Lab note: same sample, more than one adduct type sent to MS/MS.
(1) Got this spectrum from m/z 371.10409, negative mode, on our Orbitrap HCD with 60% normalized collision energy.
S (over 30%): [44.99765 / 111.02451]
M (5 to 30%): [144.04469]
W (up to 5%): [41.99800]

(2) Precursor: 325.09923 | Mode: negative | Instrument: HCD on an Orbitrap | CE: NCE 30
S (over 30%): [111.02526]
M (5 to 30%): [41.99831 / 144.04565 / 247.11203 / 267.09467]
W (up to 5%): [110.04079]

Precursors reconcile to 326.1059 from 371.10409 as [M+HCOO]-; 326.1065 from 325.09923 as [M-H]-.
Question: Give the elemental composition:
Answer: C18H15FN2O3
Question: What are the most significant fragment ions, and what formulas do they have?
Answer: from the [M+HCOO]- precursor, 41.99800 CNO-
Question: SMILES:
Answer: O=C(COc1ccc(F)cc1)NCc1ccnc(-c2ccco2)c1
